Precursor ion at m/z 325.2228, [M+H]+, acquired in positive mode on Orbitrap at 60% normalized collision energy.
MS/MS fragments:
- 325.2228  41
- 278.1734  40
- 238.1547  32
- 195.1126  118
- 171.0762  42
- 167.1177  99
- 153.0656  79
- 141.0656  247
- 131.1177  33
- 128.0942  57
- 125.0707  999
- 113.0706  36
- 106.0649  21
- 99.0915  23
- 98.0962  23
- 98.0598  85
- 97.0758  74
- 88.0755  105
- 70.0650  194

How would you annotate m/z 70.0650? C4H8N+
Fragment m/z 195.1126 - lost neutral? C6H14N2O
What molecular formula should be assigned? C16H28N4O3
Compound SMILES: O=C1C2CCCN2C(=O)N1CCCCN1CCN(CCO)CC1
